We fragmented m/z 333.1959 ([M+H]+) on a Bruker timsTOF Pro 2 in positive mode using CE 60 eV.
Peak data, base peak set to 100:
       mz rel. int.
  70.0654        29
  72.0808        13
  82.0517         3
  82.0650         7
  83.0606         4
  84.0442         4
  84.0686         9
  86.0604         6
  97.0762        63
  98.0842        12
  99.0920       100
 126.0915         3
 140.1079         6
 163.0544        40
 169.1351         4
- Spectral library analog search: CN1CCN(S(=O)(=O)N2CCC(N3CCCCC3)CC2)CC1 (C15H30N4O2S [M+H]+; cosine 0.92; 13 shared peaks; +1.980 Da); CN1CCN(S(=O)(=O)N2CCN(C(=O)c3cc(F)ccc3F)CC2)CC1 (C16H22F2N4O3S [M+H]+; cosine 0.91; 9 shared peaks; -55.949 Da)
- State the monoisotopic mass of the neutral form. 332.1882
- Which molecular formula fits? C14H28N4O3S
- What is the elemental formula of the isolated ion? C14H29N4O3S+
- Assign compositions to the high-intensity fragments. 99.0920 C5H11N2+; 97.0762 C5H9N2+; 70.0654 C4H8N+
- Moieties: tertiary amine, sulfonamide, piperidine, piperazine, morpholine
- What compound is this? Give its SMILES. CN1CCN(S(=O)(=O)N2CCC(N3CCOCC3)CC2)CC1
